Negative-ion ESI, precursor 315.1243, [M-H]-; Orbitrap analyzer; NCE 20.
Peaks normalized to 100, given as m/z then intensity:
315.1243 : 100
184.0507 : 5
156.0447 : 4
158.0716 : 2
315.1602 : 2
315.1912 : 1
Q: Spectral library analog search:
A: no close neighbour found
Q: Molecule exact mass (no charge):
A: 316.1324
Q: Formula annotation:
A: C19H16N4O
Q: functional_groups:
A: amide, benzene ring, indole, pyrazole
Q: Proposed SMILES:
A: c1cc(-c2ccn[nH]2)ccc1NC(=O)Cn1ccc2ccccc21
